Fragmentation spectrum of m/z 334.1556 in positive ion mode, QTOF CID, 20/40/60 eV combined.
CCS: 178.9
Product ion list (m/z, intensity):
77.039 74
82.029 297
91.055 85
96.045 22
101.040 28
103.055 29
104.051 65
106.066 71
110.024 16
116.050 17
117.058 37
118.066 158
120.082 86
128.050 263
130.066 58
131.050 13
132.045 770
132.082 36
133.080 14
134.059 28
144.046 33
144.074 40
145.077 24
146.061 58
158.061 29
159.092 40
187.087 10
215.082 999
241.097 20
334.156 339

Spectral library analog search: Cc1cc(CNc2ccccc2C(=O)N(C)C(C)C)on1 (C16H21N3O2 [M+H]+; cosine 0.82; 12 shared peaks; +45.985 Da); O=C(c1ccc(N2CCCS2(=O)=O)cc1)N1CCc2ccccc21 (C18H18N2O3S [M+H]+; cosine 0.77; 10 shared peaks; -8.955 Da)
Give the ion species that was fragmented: [M+H]+
Q: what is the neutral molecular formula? C20H19N3O2
Substructures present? amide, aniline nitrogen, benzene ring
Molecular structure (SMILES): Cc1cc(C(=O)Nc2ccccc2CN2CCc3ccccc32)on1
Which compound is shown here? N-{2-[(2,3-dihydro-1H-indol-1-yl)methyl]phenyl}-3-methyl-1,2-oxazole-5-carboxamide
